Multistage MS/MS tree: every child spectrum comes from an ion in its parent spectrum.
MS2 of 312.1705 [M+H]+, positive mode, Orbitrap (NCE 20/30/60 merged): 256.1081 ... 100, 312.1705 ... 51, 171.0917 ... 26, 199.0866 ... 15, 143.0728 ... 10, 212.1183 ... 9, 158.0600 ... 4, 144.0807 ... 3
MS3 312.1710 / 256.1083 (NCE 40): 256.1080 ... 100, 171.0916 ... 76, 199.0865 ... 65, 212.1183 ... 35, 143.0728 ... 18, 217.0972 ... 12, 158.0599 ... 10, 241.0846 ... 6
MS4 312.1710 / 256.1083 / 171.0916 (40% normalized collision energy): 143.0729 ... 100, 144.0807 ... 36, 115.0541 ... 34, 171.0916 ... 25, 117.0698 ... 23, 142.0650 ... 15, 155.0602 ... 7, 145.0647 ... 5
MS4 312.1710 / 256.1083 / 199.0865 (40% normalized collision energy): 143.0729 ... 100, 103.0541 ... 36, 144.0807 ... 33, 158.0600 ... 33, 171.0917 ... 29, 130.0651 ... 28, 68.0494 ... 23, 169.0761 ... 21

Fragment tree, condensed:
C18H22N3O2+, minus C4H8 gives C14H14N3O2+, minus C2H3NO gives C12H11N2O+
Q: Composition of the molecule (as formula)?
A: C18H21N3O2
Q: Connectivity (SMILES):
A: Cn1c(=O)c2c(-c3ccccc3)n(C(C)(C)C)cc2n(C)c1=O
